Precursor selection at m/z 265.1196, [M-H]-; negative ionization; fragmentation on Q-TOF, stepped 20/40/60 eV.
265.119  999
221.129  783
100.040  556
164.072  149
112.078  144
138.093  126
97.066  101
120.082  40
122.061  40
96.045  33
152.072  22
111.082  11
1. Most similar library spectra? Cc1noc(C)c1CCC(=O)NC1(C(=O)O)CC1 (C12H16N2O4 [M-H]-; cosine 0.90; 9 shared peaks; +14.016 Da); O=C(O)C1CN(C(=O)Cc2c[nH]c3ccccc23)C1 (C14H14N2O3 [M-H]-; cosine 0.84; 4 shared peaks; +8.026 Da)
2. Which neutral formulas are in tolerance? C13H18N2O4 (+0.8 ppm), C13H24ClFS (-0.9 ppm), C14H19FN2S (+5.9 ppm), C11H23FN2S2 (-6.7 ppm), C12H21F2O2P (+8.1 ppm); 16 CHNOPSFCl formulas within 10 ppm
3. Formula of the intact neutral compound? C13H18N2O4
4. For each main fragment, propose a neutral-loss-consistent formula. 221.129 C12H17N2O2-; 164.072 C9H10NO2-; 138.093 C8H12NO-; 122.061 C7H8NO-; 120.082 C8H10N-; 112.078 C6H10NO-; 100.040 C4H6NO2-; 97.066 C6H9O-
5. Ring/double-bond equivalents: 6
6. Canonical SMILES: Cc1noc(C)c1CC(C)C(=O)NC1(C(=O)O)CC1
